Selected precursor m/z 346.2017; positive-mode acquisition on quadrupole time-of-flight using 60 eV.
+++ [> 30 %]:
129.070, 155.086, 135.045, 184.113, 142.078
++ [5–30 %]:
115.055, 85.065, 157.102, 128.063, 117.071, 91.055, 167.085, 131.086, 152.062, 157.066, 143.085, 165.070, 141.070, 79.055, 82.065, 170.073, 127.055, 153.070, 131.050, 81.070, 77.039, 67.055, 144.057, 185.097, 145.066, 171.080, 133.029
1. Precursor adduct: [M+H]+
2. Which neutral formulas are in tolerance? C20H27NO4 (+1.2 ppm), C13H24F5N5 (-2.2 ppm), C15H28ClN5O2 (+3.7 ppm), C14H29F2NO6 (-5.4 ppm), C12H28FN3O7 (+9.5 ppm); 28 CHNOPSFCl formulas within 10 ppm
3. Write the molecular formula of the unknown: C20H27NO4
4. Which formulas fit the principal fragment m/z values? 184.113 C13H14N+, 155.086 C12H11+, 142.078 C11H10+, 135.045 C8H7O2+, 129.070 C10H9+
5. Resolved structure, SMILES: O=C(O)c1ccccc1CC1CCN(C(=O)CC2CCCCO2)CC1
